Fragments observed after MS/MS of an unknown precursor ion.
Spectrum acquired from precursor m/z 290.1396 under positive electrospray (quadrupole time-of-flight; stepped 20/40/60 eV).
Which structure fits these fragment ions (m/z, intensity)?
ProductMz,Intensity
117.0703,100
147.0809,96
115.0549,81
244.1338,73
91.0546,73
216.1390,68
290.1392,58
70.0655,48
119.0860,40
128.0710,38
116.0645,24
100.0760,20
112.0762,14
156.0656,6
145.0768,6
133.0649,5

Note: [M+H]+ assumed; M = 290.1396 - 1.0073 = 289.1323 Da.
Candidates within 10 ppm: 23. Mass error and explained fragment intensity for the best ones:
C16H19NO4 +3.2 ppm, 96%
C14H16FN5O -5.4 ppm, 94%
C10H20N5O3P +6.7 ppm, 84%
C9H16FN7O3 +8.5 ppm, 88%
C11H17F2N5O2 -9.4 ppm, 88%
m/z 156.0656 -> C7H10NO3+ (from C16H19NO4); no match within C14H16FN5O.
The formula C16H19NO4 best accounts for the observed fragments, at +3.2 ppm and RDBE 8.
Explaining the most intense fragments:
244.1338 C15H18NO2+, loss of formic acid (or H2O + CO) (CH2O2)
216.1390 C14H18NO+, loss of C2H2O3
147.0809 C10H11O+, loss of C6H9NO3
117.0703 C9H9+, loss of C7H11NO4
115.0549 C9H7+, loss of C7H13NO4
91.0546 C7H7+, loss of C9H13NO4; benzyl/tropylium
70.0655 C4H8N+, loss of C12H12O4; pyrrolinium (proline/pyrrolidine immonium)
Q: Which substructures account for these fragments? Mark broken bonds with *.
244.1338 *C1CCCN1C(=O)COc1ccc2c(c1)CCC2
147.0809 *COc1ccc2c(c1)CCC2
117.0703 *c1ccc2c(c1)CCC2
115.0549 *c1ccc2c(c1)CCC2
Solution: 1-[2-(2,3-dihydro-1H-inden-5-yloxy)acetyl]pyrrolidine-2-carboxylic acid (C16H19NO4), SMILES O=C(O)C1CCCN1C(=O)COc1ccc2c(c1)CCC2.
